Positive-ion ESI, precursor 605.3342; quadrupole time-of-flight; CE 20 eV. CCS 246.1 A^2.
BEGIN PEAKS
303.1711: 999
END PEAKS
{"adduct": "[2M+H]+", "formula": "C17H22N2O3", "fragments": "303.1711 C17H23N2O3+"}
